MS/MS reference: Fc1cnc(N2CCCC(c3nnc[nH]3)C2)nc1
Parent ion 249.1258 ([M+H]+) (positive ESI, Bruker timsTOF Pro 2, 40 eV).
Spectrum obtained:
(126.047 100) C5H5FN3+ | (136.087 81) C7H10N3+ | (140.062 47) C6H7FN3+ | (166.078 25) C8H9FN3+ | (108.056 24) C5H6N3+ | (152.062 21) C7H7FN3+ | (121.064 21) | (96.056 18) C4H6N3+ | (247.111 17) | (92.050 17)
(122.072 15) C6H8N3+ | (124.087 15) C6H10N3+ | (120.056 15) C6H6N3+ | (180.094 15) C9H11FN3+ | (109.076 13) C6H9N2+ | (99.035 12) C4H4FN2+ | (134.072 10) C7H8N3+ | (82.041 10) C3H4N3+ | (219.079 8) C9H8FN6+ | (97.020 8) C4H2FN2+
Collision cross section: 149.9
